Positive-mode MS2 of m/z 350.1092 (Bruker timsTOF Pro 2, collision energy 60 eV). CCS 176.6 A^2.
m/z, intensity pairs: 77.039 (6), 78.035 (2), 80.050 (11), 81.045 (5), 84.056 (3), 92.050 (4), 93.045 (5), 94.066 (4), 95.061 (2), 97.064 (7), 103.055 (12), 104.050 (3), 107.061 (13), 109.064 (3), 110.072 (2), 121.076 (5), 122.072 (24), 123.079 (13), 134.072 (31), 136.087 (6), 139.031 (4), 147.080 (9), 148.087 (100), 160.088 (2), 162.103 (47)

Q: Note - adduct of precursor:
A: [M+H]+
Q: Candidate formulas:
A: C17H20ClN3OS (+1.0 ppm), C15H13F6N3 (+1.6 ppm), C9H18F3N5O4S (-3.5 ppm), C13H18F2N3O4P (+4.7 ppm), C9H19Cl2F2N7O (+6.6 ppm); 86 CHNOPSFCl formulas within 10 ppm
Q: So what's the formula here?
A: C17H20ClN3OS
Q: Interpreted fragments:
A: 162.103 C9H12N3+; 148.087 C8H10N3+; 136.087 C7H10N3+; 134.072 C7H8N3+; 122.072 C6H8N3+; 107.061 C6H7N2+; 103.055 C8H7+; 77.039 C6H5+
Q: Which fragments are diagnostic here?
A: 77.039 = phenyl
Q: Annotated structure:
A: c1(CS(=O)C(C)c2ccc(Cl)cc2)nnc(C2CC2)n1C1CC1
Q: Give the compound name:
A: 3-{[1-(4-chlorophenyl)ethanesulfinyl]methyl}-4,5-dicyclopropyl-4H-1,2,4-triazole
